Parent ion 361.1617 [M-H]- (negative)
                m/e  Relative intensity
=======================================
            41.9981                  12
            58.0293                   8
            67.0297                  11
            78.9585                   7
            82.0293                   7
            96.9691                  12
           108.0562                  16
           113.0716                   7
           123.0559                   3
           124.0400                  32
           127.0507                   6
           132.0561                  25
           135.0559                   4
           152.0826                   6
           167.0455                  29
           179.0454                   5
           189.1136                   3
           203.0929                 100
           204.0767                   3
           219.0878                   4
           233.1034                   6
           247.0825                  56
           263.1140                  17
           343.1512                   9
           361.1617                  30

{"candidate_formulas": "C17H31O4PS (+2.5 ppm), C10H27ClN6O6 (+2.5 ppm), C16H22N6O4 (-3.5 ppm); 33 CHNOPSFCl formulas within 5 ppm", "formula": "C16H22N6O4", "fragments": "263.1140 C12H15N4O3-; 247.0825 C11H11N4O3-; 203.0929 C10H11N4O-; 167.0455 C7H7N2O3-; 132.0561 C7H6N3-; 124.0400 C6H6NO2-; 108.0562 C5H6N3-; 41.9981 CNO-", "np_class": "Amino acids and Peptides > Small peptides", "smiles": "NC(=O)C1CCCN1C(=O)C(Cc1cnc[nH]1)NC(=O)C1CCC(=O)N1", "name": "protirelin", "main_family": "Hominidae", "instrument": "Orbitrap ID-X", "collision_energy": "merged NCE 20/30/60"}
